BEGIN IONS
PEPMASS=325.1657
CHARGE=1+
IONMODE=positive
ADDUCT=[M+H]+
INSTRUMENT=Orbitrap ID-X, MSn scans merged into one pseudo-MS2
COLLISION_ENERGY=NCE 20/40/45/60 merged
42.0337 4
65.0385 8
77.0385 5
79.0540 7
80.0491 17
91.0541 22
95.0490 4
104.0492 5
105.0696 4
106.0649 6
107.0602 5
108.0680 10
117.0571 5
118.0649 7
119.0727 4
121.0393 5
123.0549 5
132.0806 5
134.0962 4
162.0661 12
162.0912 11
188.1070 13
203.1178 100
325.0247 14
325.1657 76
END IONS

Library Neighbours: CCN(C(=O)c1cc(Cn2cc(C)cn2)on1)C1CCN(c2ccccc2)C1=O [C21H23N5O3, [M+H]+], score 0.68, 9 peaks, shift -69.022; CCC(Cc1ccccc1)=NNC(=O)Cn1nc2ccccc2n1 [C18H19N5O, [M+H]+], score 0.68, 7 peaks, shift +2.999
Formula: C18H20N4O2
Precursor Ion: C18H21N4O2+
Fragments: 203.1178 C12H15N2O+; 188.1070 C12H14NO+; 162.0912 C10H12NO+; 162.0661 C8H8N3O+; 118.0649 C8H8N+; 106.0649 C7H8N+; 80.0491 C5H6N+; 79.0540 C6H7+
Diagnostic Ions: 77.0385 = phenyl
Rdbe: 11
Smiles: CC(=NNC(=O)c1cccnc1)c1ccc(N2CCOCC2)cc1
